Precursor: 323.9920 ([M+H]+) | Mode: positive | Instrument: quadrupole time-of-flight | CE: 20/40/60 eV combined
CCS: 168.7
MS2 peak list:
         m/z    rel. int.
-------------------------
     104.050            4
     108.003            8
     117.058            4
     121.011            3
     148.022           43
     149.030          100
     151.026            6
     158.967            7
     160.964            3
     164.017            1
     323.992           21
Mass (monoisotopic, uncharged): 322.9841. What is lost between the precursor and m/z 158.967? C8H7NOS. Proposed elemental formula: C14H10ClNO2S2. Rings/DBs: 10. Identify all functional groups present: benzene ring, thiazole, aryl chloride. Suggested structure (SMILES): O=S(=O)(Cc1nc2ccccc2s1)c1ccc(Cl)cc1.
